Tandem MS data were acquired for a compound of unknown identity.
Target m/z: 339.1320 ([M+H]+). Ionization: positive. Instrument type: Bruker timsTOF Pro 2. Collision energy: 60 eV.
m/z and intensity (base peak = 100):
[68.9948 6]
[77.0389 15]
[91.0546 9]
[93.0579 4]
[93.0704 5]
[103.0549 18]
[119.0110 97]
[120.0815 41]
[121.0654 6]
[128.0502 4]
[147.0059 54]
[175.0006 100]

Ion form [M+H]+; neutral M computed as 339.1320 - 1.0073 = 338.1247.
Mass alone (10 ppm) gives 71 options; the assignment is C17H17F3N2O2, error +1.5 ppm, RDBE 9.
My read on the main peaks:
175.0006 C7H2F3O2+, loss of C10H16N2
147.0059 C6H2F3O+, loss of C11H16N2O
119.0110 C5H2F3+, loss of C12H16N2O2
93.0704 C7H9+, loss of C10H9F3N2O2
91.0546 C7H7+, loss of C10H11F3N2O2; benzyl/tropylium
77.0389 C6H5+, loss of C11H13F3N2O2; phenyl
Bond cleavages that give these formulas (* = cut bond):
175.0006 *C(=O)c1cc(F)c(F)c(O)c1F
147.0059 *c1cc(F)c(F)c(O)c1F
93.0704 *Cc1ccc(*)cc1
91.0546 *Cc1ccc(*)cc1
Pretty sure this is CN(C)CCc1ccc(NC(=O)c2cc(F)c(F)c(O)c2F)cc1 - formula checks out as C17H17F3N2O2.
